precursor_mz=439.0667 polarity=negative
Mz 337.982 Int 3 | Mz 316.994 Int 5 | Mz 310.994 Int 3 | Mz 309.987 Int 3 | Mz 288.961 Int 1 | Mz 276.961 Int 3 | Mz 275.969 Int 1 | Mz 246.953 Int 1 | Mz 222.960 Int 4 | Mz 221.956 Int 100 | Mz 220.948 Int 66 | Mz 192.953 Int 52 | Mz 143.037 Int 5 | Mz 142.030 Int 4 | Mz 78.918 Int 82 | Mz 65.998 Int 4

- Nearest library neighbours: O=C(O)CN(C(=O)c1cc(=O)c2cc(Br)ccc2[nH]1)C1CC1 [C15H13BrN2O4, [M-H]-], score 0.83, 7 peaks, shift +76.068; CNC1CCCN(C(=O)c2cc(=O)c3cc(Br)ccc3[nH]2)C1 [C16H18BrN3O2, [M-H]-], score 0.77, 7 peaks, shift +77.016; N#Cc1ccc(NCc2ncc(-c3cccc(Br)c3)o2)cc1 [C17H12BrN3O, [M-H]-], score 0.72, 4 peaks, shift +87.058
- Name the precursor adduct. [M-H]-
- Best-fit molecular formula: C22H21BrN2O3
- Top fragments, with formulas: 221.956 C9H5BrNO-, 220.948 C9H4BrNO-, 78.918 Br-
- What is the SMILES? O=C(c1cc(=O)c2cc(Br)ccc2[nH]1)N(Cc1ccccc1)CC1CCCO1
- MS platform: Bruker timsTOF Pro 2
- CE: 60 eV
- CCS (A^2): 200.4
